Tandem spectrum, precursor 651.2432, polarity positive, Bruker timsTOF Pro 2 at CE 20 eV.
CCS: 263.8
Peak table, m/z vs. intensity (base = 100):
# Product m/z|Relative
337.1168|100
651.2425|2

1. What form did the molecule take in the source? [2M+Na]+
2. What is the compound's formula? C17H18N2O4
3. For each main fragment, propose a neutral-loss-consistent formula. 337.1168 C17H18N2NaO4+
